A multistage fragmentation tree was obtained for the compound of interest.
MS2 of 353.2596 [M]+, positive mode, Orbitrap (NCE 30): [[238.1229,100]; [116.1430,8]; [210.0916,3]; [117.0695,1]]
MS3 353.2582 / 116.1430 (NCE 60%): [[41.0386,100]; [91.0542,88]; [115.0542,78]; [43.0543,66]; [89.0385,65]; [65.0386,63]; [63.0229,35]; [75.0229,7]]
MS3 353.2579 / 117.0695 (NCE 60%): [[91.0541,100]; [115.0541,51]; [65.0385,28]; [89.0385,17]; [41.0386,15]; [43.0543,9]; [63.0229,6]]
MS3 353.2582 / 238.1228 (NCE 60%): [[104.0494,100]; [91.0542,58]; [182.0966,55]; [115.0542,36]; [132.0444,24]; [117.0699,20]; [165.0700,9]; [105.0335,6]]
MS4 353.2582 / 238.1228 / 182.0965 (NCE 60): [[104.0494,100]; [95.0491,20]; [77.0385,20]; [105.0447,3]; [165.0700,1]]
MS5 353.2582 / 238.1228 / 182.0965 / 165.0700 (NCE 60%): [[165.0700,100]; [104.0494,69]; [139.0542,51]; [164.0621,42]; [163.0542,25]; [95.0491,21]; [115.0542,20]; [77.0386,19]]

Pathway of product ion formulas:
C23H33N2O+, minus C16H15NO gives C7H18N+
C23H33N2O+, minus C7H17N gives C16H16NO+, minus C3H4O gives C13H12N+, minus H3N gives C13H9+
1. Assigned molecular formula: C23H33N2O+
2. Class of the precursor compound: Benzene and substituted derivatives / Diphenylmethanes
3. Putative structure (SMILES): CC(C)[N+](C)(CCC(C(N)=O)(c1ccccc1)c1ccccc1)C(C)C
4. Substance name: isopropamide
